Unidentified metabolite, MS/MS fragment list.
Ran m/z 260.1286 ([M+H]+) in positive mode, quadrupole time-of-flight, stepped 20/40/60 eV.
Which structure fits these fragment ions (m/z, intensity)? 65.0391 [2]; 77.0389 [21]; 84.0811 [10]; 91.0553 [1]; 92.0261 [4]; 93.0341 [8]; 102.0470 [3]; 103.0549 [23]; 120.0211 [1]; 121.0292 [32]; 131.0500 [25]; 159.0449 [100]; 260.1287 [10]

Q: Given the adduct [M+H]+, what is the neutral mass? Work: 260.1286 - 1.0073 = 259.1213 Da.
Accurate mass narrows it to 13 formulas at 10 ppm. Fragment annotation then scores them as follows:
C6H19FN5O3P +1.4 ppm, 85%
C15H17NO3 +1.9 ppm, 99%
C9H18N5O2P +5.8 ppm, 89%
C8H14FN7O2 +7.8 ppm, 99%
Equal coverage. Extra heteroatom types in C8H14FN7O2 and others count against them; C15H17NO3 stands (+1.9 ppm, RDBE 8).
MS2 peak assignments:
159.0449 C10H7O2+, loss of C5H11NO
131.0500 C9H7O+, loss of C6H11NO2
121.0292 C7H5O2+, loss of C8H13NO
103.0549 C8H7+, loss of C7H11NO3
77.0389 C6H5+, loss of C9H13NO3; phenyl
Suggested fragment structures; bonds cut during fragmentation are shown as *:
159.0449 *C(=O)c1ccc(OCC#C)cc1
131.0500 *c1ccc(OCC#C)cc1
121.0292 *Oc1ccc(C(*)=O)cc1
77.0389 *c1ccc(*)cc1
Result: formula C15H17NO3, SMILES C#CCOc1ccc(C(=O)N2CCCC2CO)cc1
